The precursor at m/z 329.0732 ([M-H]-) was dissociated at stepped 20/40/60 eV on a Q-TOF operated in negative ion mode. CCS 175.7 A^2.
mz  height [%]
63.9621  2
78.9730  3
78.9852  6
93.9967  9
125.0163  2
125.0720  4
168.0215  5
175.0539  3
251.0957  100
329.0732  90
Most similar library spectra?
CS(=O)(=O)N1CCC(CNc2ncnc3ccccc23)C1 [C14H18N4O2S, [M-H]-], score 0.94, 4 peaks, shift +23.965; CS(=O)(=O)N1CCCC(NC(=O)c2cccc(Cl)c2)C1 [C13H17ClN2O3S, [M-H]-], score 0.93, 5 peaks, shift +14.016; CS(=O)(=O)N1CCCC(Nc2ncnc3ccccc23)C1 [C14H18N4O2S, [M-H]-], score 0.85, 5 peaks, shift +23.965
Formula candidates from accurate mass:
C14H19ClN2O3S (0.0 ppm), C12H12F2N4O5 (+8.8 ppm), C10H23N2O4PS2 (-9.7 ppm); 82 CHNOPSFCl formulas within 10 ppm
Deduce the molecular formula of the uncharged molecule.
C14H19ClN2O3S
Annotated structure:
N(CC1CCN(S(C)(=O)=O)C1)C(=O)c1ccc(C)c(Cl)c1
Compound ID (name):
3-chloro-N-[(1-methanesulfonylpyrrolidin-3-yl)methyl]-4-methylbenzamide
